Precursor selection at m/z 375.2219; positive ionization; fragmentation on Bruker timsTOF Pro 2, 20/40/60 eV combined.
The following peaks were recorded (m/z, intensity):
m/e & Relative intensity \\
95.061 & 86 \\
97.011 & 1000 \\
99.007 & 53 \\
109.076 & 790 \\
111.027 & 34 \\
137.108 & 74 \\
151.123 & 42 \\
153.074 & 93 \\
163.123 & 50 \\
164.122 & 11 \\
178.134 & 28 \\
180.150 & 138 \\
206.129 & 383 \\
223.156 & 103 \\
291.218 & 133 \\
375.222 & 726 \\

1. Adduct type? [M+H]+
2. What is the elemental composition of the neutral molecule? C20H30N4OS
3. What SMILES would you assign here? CC(C)CC(NC(=O)N1Cc2cnn(C)c2CC(C)(C)C1)c1cccs1
